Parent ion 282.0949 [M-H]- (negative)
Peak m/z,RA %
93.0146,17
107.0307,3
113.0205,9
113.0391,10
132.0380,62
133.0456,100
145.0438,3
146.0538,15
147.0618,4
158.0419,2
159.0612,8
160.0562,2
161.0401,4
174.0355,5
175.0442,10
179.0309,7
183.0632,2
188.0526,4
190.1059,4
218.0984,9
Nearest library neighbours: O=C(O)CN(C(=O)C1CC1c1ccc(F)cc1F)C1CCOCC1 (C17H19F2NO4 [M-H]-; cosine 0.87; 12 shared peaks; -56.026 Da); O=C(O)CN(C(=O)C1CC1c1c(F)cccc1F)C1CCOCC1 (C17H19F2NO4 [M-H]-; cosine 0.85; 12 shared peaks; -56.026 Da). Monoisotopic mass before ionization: 283.1020. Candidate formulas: C14H15F2NO3 (+0.6 ppm), C9H21N3O3S2 (-0.9 ppm), C9H13N7O4 (-2.6 ppm), C17H14FNO2 (+4.7 ppm); 26 CHNOPSFCl formulas within 10 ppm. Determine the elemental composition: C14H15F2NO3. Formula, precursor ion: C14H14F2NO3-. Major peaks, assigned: 133.0456 C9H6F-; 132.0380 C9H5F-; 93.0146 C6H2F-. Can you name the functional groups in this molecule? carboxylic acid, amide, benzene ring, aryl fluoride. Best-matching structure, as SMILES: c1cc(C2CC2C(=O)N(C)C(C)C(=O)O)c(F)cc1F. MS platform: Bruker timsTOF Pro 2. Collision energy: 40 eV. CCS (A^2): 163.0.
